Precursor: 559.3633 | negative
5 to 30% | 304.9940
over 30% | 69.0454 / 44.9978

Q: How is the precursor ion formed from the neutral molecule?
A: [M+HCOO]-
Q: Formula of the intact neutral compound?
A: C32H50O5
Q: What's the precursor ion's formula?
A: C33H51O7-
Q: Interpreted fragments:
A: 44.9978 CHO2-
Q: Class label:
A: Prenol lipids / Triterpenoids
Q: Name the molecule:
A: Alisol B 23-acetate
Q: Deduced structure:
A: CC(=O)OC(CC(C)C1=C2CC(O)C3C4(C)CCC(=O)C(C)(C)C4CCC3(C)C2(C)CC1)C1OC1(C)C
Q: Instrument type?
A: Orbitrap ID-X
Q: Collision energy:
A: NCE 60%
